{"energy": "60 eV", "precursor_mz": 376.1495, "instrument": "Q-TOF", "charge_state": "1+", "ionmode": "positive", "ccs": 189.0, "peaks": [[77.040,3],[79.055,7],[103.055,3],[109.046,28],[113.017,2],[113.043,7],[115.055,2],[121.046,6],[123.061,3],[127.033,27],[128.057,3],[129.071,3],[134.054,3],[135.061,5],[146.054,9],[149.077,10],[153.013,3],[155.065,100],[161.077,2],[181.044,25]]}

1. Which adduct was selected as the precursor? [M+H]+
2. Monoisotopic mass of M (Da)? 375.1417
3. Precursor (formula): C19H23FN3O2S+
4. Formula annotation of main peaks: 149.077 C10H10F+, 146.054 C10H7F+, 135.061 C9H8F+, 134.054 C9H7F+, 123.061 C8H8F+, 121.046 C8H6F+, 109.046 C7H6F+
5. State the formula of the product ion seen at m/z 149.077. C10H10F+
6. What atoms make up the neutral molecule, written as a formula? C19H22FN3O2S
7. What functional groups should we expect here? urea; benzene ring; thiazole; aryl fluoride
8. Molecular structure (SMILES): O=C(Nc1nc2c(s1)CCCC2)NC1(c2cccc(F)c2)CCOCC1
